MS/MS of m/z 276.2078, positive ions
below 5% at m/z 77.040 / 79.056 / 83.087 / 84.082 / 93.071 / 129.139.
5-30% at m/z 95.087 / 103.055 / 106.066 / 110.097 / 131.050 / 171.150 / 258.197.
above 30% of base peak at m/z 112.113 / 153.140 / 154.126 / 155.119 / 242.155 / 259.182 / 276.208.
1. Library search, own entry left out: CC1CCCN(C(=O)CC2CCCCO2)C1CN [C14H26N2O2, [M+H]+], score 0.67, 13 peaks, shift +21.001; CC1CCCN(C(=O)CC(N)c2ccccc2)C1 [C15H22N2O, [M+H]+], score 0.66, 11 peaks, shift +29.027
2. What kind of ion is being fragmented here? [M+H]+
3. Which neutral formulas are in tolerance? C16H25N3O (+2.8 ppm), C14H30NO2P (-3.2 ppm), C15H30ClNO (-3.9 ppm), C9H22FN9 (+8.4 ppm), C13H29N3OS (-9.5 ppm); 6 CHNOPSFCl formulas within 10 ppm
4. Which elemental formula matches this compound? C16H25N3O
5. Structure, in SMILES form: CC1CCCN(C(=O)CC(N)c2ccccc2)C1CN
6. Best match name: 3-amino-1-[2-(aminomethyl)-3-methylpiperidin-1-yl]-3-phenylpropan-1-one
7. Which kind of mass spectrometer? Bruker timsTOF Pro 2
8. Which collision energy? stepped 20/40/60 eV
9. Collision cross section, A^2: 166.3
